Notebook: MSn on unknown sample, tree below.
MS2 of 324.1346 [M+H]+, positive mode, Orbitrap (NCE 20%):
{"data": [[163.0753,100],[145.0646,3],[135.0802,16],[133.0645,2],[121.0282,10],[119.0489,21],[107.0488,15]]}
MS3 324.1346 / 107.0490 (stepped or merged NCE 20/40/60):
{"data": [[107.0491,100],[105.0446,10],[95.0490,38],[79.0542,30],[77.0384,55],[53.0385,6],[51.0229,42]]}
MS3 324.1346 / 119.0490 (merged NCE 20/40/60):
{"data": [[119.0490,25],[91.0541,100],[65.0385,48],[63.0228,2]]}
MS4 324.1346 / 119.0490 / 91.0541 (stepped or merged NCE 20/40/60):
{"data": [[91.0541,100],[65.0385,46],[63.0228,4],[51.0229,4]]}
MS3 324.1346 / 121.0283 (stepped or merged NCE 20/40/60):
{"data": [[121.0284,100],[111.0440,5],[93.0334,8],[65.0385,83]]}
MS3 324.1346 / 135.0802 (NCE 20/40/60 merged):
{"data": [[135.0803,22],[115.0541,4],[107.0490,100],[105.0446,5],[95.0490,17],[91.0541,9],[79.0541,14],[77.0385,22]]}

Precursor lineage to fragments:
C18H18N3O3+, minus C11H11N3O2 gives C7H7O+
C18H18N3O3+, minus C10H11N3O2 gives C8H7O+, minus CO gives C7H7+
C18H18N3O3+, minus C11H13N3O gives C7H5O2+
C18H18N3O3+, minus C9H7N3O2 gives C9H11O+
Molecular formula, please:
C18H17N3O3
Translate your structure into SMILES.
CCCOc1ccccc1C(=O)Nc1nonc1-c1ccccc1
